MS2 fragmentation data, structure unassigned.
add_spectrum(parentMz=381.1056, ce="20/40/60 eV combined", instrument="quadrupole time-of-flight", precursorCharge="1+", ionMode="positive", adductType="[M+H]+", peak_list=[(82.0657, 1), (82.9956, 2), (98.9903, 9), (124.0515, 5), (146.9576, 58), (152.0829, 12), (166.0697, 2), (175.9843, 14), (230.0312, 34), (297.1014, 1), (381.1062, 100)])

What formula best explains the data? C16H20N4O3S2. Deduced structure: N1(c2cnn(C3CCCN(S(=O)(=O)c4cccs4)C3)c(=O)c2)CCC1.
